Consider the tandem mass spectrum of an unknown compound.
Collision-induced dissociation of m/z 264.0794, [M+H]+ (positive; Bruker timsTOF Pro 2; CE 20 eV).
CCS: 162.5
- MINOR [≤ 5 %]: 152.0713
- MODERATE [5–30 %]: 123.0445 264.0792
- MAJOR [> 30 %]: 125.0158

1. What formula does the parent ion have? C14H15ClNO2+
2. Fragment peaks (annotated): 125.0158 C7H6Cl+; 123.0445 C7H7O2+
3. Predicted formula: C14H14ClNO2
4. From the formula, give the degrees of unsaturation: 8
5. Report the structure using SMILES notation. Cc1cc(C)c(C(=O)NCc2ccc(Cl)cc2)o1
